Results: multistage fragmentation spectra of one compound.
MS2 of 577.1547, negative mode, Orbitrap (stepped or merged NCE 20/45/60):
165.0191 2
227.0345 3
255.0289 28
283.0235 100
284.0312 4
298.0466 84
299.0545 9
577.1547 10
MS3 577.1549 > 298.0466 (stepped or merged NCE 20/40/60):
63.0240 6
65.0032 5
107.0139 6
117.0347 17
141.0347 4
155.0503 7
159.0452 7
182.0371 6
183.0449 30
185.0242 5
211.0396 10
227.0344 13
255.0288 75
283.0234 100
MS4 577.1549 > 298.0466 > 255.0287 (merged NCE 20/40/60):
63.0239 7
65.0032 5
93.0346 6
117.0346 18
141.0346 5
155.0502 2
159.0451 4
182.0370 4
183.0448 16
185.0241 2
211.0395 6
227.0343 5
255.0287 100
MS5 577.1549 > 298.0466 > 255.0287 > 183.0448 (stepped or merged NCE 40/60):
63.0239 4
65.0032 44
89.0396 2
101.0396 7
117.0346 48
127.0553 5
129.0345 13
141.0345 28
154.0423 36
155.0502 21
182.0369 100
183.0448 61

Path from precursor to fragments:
C27H29O14- -(C11H19O8)-> C16H10O6- -(C2H3O)-> C14H7O5-
{"adduct": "[M-H]-", "formula": "C27H30O14", "class": "Phenylpropanoids and polyketides > Flavonoids > Flavonoid glycosides", "smiles": "COc1cc(O)c2c(=O)c(OC3OC(CO)C(O)C3OC3OC(C)C(O)C(O)C3O)c(-c3ccc(O)cc3)oc2c1"}
